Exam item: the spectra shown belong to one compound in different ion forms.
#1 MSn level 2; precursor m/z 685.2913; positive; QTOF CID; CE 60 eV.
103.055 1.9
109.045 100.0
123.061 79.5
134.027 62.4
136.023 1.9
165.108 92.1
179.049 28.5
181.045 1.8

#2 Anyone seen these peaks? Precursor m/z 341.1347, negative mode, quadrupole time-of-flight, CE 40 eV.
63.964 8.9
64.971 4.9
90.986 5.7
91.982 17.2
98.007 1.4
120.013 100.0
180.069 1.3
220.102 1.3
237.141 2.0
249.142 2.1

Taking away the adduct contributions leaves 342.1420 from 685.2913 as [2M+H]+; 342.1420 from 341.1347 as [M-H]-.
Question: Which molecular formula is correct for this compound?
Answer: C16H23FN2O3S
Question: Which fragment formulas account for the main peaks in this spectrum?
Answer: from the [2M+H]+ precursor, 165.108 C11H14F+, 134.027 C4H8NO2S+, 109.045 C7H6F+
Question: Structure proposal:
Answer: CC(C)(C)C(NC(=O)CN1CCCS1(=O)=O)c1ccc(F)cc1
